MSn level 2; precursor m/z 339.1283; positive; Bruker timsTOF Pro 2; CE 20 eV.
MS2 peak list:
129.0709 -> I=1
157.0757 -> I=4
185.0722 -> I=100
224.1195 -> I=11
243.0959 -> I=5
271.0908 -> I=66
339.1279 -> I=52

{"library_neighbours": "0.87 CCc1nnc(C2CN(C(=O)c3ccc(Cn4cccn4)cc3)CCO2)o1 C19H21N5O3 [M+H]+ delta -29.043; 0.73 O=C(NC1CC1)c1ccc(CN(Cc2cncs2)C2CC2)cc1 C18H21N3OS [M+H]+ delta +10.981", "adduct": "[M+H]+", "formula": "C18H18N4OS", "fragments": "271.0908 C15H15N2OS+, 224.1195 C14H14N3+, 185.0722 C11H9N2O+", "smiles": "Cc1csc(N(C(=O)c2ccc(Cn3cccn3)cc2)C2CC2)n1"}
